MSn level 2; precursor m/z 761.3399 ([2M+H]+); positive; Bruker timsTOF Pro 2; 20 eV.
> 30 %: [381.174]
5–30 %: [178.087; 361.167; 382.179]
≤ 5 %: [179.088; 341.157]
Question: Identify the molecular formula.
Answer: C18H22F2N4O3
Question: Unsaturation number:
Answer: 9
Question: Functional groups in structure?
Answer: urea, benzene ring, pyrazole
Question: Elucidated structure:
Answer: CCOc1cccc(CNC(=O)NC2CCc3[nH]ncc3C2)c1OC(F)F
